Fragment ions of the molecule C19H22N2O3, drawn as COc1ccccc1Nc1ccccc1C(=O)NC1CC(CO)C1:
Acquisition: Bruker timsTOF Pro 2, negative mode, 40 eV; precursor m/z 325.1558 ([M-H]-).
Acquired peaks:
159.0566:15[C9H7N2O-] 166.0656:6[C12H8N-] 182.0619:36[C12H8NO-] 183.0693:100[C12H9NO-] 184.0768:58[C12H10NO-] 210.0552:42[C13H8NO2-] 226.0784:4 237.0657:16[C14H9N2O2-] 237.0713:3 241.0968:2[C14H13N2O2-] 251.0865:6 252.0905:22[C15H12N2O2-] 267.1142:22[C16H15N2O2-] 279.1139:33[C17H15N2O2-] 279.1225:5 280.1224:5[C17H16N2O2-] 293.1296:32[C18H17N2O2-] 309.1285:5 310.1315:6[C18H18N2O3-]
Collision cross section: 180.8
